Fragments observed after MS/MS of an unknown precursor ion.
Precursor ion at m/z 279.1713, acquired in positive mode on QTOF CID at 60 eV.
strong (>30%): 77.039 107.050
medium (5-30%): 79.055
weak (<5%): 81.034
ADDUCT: [M+H]+
NEUTRAL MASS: 278.1630
PRECURSOR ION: C15H23N2O3+
FRAGMENTS: 107.050 C7H7O+, 79.055 C6H7+, 77.039 C6H5+
FORMULA: C15H22N2O3
RDBE: 6
GROUPS: amide, phenol, tertiary amine, benzene ring, piperazine
SMILES: CCOCC(=O)N1CCN(Cc2cccc(O)c2)CC1
